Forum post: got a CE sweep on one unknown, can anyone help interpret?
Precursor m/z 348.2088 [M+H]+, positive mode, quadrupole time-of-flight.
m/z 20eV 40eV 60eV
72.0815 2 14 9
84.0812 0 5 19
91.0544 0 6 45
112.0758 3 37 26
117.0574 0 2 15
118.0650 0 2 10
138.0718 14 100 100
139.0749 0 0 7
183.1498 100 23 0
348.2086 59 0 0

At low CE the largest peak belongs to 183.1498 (C10H19N2O+); by high CE, 138.0718 (C8H9FN+) is largest.
1. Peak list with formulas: 183.1498 C10H19N2O+; 138.0718 C8H9FN+; 118.0650 C8H8N+; 117.0574 C8H7N+; 112.0758 C6H10NO+; 91.0544 C7H7+; 84.0812 C5H10N+; 72.0815 C4H10N+
2. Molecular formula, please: C19H26FN3O2
3. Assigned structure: Cc1cccc(NCC(=O)N2CCC(C(=O)N3CCCC3)CC2)c1F
